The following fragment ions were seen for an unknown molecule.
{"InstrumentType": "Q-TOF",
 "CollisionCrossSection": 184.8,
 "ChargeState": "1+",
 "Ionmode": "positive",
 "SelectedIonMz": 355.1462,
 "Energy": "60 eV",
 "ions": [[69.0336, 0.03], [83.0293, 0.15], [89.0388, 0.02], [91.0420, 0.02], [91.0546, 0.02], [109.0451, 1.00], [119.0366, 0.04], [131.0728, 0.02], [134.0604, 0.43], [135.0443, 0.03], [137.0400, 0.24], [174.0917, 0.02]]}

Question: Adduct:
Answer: [M+H]+
Question: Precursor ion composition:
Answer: C20H20FN2O3+
Question: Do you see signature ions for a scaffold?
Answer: 109.0451 = fluorobenzyl
Question: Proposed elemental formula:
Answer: C20H19FN2O3
Question: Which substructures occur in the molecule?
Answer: amide, methoxy, benzene ring, aryl fluoride
Question: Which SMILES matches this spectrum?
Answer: COc1ccc(-c2nc(CCNC(=O)c3cccc(F)c3C)co2)cc1
